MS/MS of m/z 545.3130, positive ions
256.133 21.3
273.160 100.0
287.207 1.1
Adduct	[2M+H]+
Neutral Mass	272.1525
Formula	C16H20N2O2
Fragments	273.160 C16H21N2O2+, 256.133 C16H18NO2+
Rdbe	8
Groups	amide; primary amine; benzene ring; piperidine; furan
Smiles	Cc1ccc2oc(C(=O)N3CCC(C)(N)CC3)cc2c1
Instrument	Bruker timsTOF Pro 2
Collision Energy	20 eV
Ccs	291.1
